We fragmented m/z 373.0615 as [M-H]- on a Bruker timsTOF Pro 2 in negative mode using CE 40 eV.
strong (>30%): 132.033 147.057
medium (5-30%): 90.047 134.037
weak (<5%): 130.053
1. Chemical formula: C16H14N4O5S
2. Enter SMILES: COc1ccccc1-n1nnnc1S(=O)(=O)Cc1ccc(C(=O)O)cc1
3. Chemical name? 4-({[1-(2-methoxyphenyl)-1H-1,2,3,4-tetrazol-5-yl]sulfonyl}methyl)benzoic acid
